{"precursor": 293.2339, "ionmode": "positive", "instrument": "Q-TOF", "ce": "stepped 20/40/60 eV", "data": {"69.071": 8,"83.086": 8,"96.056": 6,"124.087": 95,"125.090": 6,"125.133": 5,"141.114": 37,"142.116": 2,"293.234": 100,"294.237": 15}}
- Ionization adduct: [M+H]+
- Elemental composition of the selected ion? C16H29N4O+
- Assign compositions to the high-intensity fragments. 141.114 C6H13N4+; 125.133 C9H17+; 124.087 C6H10N3+; 96.056 C4H6N3+; 83.086 C6H11+; 69.071 C5H9+
- What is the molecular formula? C16H28N4O
- Give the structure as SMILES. Cc1nc(CCCNC(=O)C2CCC(C(C)C)CC2)n[nH]1
